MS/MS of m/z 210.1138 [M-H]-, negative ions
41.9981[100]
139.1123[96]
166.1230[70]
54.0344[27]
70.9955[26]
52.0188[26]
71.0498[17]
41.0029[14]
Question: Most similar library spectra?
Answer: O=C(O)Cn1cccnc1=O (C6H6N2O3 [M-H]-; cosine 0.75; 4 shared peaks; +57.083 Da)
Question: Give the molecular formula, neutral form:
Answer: C11H17NO3
Question: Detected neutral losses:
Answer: CO2 (carbon dioxide) to 166.1230
Question: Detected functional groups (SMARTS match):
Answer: carboxylic acid, amide
Question: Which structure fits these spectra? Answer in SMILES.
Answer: O=C(O)C1CN(C(=O)C2CCCCC2)C1
Question: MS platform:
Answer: Orbitrap ID-X
Question: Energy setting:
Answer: NCE 60
